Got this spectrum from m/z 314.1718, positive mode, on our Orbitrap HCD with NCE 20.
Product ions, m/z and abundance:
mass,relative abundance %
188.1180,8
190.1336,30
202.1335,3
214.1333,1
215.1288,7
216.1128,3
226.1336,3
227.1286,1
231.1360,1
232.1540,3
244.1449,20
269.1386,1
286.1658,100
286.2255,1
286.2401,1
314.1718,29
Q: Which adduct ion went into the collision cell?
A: [M+H]+
Q: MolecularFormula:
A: C15H19N7O
Q: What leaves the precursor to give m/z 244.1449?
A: CH2N4
Q: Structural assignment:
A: c12cc(NC(=O)CCn3cnnn3)ccc1n(C)c(C(C)C)n2
